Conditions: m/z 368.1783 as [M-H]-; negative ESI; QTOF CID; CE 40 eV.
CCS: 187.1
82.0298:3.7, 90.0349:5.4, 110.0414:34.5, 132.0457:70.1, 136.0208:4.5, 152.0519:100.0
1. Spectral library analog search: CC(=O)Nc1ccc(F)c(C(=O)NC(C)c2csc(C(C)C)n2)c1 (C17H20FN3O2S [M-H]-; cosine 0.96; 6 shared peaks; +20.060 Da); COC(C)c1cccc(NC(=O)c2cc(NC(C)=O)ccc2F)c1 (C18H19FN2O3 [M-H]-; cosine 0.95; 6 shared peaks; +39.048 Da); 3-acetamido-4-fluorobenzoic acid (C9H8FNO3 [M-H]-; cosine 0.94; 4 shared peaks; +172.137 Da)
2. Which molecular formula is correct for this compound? C21H24FN3O2
3. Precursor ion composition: C21H23FN3O2-
4. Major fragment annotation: 152.0519 C8H7FNO-, 136.0208 C7H3FNO-, 132.0457 C8H6NO-, 110.0414 C6H5FN-, 90.0349 C6H4N-
5. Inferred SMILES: CC(=O)Nc1ccc(F)c(C(=O)Nc2ccccc2N2CCCCCC2)c1
